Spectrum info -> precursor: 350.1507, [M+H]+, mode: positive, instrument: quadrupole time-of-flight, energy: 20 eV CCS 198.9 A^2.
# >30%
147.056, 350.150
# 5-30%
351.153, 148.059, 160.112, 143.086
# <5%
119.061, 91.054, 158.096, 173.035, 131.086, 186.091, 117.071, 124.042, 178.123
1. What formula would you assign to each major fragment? 160.112 C11H14N+; 147.056 C8H7N2O+; 143.086 C11H11+; 119.061 C7H7N2+; 91.054 C7H7+
2. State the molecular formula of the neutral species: C20H19N3O3
3. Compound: {3-phenyl-1-[5-(pyridin-4-yl)-1,2-oxazole-3-carbonyl]pyrrolidin-3-yl}methanol
4. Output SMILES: O=C(c1cc(-c2ccncc2)on1)N1CCC(CO)(c2ccccc2)C1
